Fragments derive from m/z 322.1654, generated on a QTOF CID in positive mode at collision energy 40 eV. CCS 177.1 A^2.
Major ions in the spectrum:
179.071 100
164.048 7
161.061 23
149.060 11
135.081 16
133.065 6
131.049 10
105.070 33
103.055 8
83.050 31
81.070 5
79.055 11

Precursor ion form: [M+H]+. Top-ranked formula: C17H23NO5. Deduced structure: COc1cc(C(=O)O)ccc1CCNC(=O)C1CC(C)OC1C. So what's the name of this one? 4-{2-[(2,5-dimethyloxolan-3-yl)formamido]ethyl}-3-methoxybenzoic acid.
